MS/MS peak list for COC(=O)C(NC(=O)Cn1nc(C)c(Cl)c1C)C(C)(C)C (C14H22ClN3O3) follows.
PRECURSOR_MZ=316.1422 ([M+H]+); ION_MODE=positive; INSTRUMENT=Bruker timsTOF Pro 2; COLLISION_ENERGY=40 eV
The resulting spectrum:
69.070:2 86.097:3 98.097:6 116.027:3 143.038:100 188.059:7 256.121:3
Collision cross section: 176.6
